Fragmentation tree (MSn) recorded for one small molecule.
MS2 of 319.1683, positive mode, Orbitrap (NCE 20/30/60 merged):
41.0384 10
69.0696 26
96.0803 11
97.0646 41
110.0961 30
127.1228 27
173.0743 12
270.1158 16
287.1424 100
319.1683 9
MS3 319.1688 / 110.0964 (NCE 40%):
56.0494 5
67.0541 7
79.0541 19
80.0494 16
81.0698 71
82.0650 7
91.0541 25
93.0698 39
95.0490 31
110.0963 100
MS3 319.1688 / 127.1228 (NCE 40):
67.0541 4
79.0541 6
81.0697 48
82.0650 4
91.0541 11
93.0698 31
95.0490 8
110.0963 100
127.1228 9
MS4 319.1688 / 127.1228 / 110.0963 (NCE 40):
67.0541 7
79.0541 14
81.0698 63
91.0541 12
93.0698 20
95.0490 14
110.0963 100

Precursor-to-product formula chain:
C14H27N2O4S+, minus C7H15NO4S gives C7H12N+
C14H27N2O4S+, minus C7H12O4S gives C7H15N2+, minus H3N gives C7H12N+
adduct: [M+H]+
formula: C14H26N2O4S
smiles: COC1(CS(=O)(=O)N2CC3CCCC3(N)C2)CCOCC1
